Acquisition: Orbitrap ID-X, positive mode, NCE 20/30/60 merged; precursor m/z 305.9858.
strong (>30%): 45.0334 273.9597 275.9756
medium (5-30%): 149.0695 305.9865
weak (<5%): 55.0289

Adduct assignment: [M+H]+. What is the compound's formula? C7H8IN5O. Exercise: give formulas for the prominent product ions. 275.9756 C6H7IN5+, 273.9597 C6H5IN5+, 45.0334 C2H5O+. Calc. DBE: 6. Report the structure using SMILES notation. COCn1ncnc1-n1cc(I)cn1.
